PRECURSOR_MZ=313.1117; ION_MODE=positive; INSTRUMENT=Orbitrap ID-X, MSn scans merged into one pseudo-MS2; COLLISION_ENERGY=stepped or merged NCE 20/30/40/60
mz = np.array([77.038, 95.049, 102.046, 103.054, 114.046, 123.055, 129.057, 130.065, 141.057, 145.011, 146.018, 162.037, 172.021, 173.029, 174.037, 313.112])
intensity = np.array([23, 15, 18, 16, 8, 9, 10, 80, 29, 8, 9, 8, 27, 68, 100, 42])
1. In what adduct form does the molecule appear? [M+H]+
2. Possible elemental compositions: C16H16N4OS (-0.2 ppm), C12H21FO6S (+0.4 ppm), C18H17ClN2O (+4.8 ppm); 25 CHNOPSFCl formulas within 5 ppm
3. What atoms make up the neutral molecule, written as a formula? C16H16N4OS
4. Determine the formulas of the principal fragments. 174.037 C10H8NS+, 173.029 C10H7NS+, 172.021 C10H6NS+
5. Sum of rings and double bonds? 11
6. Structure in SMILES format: Cc1cc(C(=O)NCc2cccnc2-c2ccsc2)n(C)n1
